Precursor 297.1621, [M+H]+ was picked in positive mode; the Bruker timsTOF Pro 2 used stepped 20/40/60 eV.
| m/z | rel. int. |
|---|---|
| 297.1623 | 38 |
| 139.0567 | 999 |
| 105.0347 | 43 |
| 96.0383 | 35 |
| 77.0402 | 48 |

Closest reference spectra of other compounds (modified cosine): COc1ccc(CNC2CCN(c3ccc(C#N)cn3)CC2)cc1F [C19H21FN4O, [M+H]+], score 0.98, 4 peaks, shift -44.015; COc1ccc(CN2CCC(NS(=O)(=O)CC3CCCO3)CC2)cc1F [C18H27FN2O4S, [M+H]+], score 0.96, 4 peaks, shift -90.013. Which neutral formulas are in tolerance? C12H22F2N2O4 (+0.2 ppm), C15H21FN2O3 (+4.1 ppm), C15H21F5 (-5.1 ppm); 26 CHNOPSFCl formulas within 10 ppm. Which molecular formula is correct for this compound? C15H21FN2O3. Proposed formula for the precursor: C15H22FN2O3+. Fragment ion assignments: 139.0567 C8H8FO+, 96.0383 C6H5F+. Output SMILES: COc1ccc(CNCC2(C(N)=O)CCOCC2)cc1F.
